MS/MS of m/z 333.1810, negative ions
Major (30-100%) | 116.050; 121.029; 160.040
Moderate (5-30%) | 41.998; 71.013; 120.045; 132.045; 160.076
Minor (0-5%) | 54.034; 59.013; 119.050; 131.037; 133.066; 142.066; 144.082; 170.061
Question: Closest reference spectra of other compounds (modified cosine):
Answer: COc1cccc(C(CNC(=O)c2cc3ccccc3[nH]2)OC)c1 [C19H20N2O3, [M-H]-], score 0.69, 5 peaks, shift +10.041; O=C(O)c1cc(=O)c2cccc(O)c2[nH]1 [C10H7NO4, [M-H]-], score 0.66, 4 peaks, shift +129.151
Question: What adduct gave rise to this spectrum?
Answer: [M-H]-
Question: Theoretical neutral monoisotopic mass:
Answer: 334.1893
Question: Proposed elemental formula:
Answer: C18H26N2O4
Question: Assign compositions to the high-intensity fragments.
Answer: 170.061 C11H8NO-; 160.076 C10H10NO-; 160.040 C9H6NO2-; 132.045 C8H6NO-; 120.045 C7H6NO-; 116.050 C8H6N-; 71.013 C3H3O2-; 41.998 CNO-
Question: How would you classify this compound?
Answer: Carboxylic acids and derivatives / Amino acids, peptides, and analogues
Question: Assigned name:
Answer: proglumide
Question: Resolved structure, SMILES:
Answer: C(=O)(C(CCC(=O)O)NC(=O)c1ccccc1)N(CCC)CCC
Question: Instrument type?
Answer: Orbitrap ID-X
Question: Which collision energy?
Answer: NCE 60%
